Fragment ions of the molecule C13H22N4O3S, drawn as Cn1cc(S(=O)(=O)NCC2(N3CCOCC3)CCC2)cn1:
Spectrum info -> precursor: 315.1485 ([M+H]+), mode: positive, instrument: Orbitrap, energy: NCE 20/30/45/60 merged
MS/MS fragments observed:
42.034 = 15 = C2H4N+; 67.054 = 4 = C5H7+; 70.065 = 4 = C4H8N+; 82.065 = 2 = C5H8N+; 83.060 = 3 = C4H7N2+; 88.075 = 23 = C4H10NO+; 97.039 = 14; 100.075 = 2 = C5H10NO+; 109.050 = 6; 126.091 = 7 = C7H12NO+; 145.006 = 64 = C4H5N2O2S+; 154.123 = 14 = C9H16NO+; 162.033 = 3 = C4H8N3O2S+; 228.080 = 9 = C9H14N3O2S+; 315.148 = 100 = C13H23N4O3S+
